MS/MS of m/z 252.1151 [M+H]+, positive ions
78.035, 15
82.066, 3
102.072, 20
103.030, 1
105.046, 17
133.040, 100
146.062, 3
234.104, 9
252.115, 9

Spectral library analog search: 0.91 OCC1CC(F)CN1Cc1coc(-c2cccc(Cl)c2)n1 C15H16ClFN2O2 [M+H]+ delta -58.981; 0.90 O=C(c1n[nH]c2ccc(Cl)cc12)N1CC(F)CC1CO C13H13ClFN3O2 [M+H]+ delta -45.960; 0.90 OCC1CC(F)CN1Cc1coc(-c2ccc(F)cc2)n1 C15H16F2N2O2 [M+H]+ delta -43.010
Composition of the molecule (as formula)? C12H14FN3O2
What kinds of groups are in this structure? amide; alcohol; nitrile; pyrrolidine
Compound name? 5-[(2S,4S)-4-fluoro-2-(hydroxymethyl)pyrrolidine-1-carbonyl]-1-methyl-1H-pyrrole-3-carbonitrile
Structure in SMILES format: Cn1cc(C#N)cc1C(=O)N1CC(F)CC1CO
Which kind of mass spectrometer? Bruker timsTOF Pro 2
CE: 20/40/60 eV combined
Collision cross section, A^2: 159.4
